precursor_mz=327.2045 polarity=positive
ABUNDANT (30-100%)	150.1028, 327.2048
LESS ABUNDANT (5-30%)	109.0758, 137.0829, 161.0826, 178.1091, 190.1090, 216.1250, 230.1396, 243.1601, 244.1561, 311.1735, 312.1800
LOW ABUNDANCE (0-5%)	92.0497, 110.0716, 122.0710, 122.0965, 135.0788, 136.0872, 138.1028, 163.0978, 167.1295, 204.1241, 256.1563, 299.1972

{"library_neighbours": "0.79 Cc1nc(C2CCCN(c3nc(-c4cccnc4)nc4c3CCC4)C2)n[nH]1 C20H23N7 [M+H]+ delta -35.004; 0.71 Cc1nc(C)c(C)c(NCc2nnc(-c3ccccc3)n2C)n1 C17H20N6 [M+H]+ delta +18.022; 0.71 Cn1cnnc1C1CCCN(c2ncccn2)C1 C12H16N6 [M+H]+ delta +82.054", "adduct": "[M+H]+", "formula": "C16H22N8", "groups": "piperidine; pyrimidine", "smiles": "Cc1nc(C2CCCN(c3cc(C(C)C)nc4ncnn34)C2)n[nH]1", "instrument": "Bruker timsTOF Pro 2", "collision_energy": "40 eV", "ccs": "176.8"}
